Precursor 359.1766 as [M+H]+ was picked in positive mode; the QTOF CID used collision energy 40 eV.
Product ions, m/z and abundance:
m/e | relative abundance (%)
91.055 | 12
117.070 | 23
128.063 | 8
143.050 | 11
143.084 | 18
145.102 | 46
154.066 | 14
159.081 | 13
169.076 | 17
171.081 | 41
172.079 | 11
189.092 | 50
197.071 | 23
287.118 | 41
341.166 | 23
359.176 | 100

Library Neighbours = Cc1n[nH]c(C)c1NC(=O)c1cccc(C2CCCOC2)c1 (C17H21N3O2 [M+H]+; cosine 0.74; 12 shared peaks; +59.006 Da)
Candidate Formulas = C17H24F2N2O4 (-3.0 ppm), C23H22N2O2 (+3.3 ppm), C15H26N4O4S (+5.2 ppm); 64 CHNOPSFCl formulas within 10 ppm
Formula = C23H22N2O2
Diagnostic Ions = 91.055 = benzyl/tropylium
Smiles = O=C(Nc1cccc(-c2ccncc2)c1)c1cccc(C2CCCOC2)c1
